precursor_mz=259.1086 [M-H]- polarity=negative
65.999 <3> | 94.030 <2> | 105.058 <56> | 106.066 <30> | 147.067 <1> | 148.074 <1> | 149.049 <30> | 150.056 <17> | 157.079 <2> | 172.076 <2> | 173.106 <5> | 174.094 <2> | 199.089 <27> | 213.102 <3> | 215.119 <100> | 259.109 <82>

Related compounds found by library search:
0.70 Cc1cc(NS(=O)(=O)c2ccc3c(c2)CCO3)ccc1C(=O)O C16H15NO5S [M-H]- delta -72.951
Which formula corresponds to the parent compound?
C14H16N2O3
Major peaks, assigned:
215.119 C13H15N2O-, 149.049 C8H7NO2-, 105.058 C7H7N-
Compute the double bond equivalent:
8
Please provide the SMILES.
Cc1cc(C(=O)O)ccc1NCc1c(C)noc1C
Instrument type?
Bruker timsTOF Pro 2
CE:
20/40/60 eV combined
Collision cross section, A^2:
172.7
